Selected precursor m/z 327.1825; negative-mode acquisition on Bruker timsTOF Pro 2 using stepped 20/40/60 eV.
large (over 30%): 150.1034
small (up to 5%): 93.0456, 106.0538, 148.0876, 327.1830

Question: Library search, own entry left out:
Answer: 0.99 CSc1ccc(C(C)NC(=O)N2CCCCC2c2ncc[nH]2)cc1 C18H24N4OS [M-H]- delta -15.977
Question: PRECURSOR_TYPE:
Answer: [M-H]-
Question: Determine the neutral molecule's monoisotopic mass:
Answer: 328.1899
Question: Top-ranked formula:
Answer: C18H24N4O2
Question: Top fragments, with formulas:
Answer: 150.1034 C8H12N3-; 148.0876 C8H10N3-
Question: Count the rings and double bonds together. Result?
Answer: 9
Question: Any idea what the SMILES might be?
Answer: COCC(NC(=O)N1CCCCC1c1ncc[nH]1)c1ccccc1
